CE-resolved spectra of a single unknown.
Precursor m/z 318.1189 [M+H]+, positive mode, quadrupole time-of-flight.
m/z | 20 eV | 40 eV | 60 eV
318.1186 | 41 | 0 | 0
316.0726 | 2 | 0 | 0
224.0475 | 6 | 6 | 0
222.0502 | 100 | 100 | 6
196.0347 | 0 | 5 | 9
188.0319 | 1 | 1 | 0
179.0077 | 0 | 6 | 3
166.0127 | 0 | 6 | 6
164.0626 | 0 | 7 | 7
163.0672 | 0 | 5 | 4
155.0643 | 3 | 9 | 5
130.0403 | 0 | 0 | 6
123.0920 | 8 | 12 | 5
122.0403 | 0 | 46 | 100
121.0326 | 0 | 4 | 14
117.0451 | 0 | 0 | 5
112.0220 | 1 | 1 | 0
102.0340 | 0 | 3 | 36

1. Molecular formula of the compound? C15H16FN5S
2. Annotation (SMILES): Cc1cc(C)n(CCSc2nnc(-c3ccccc3F)[nH]2)n1
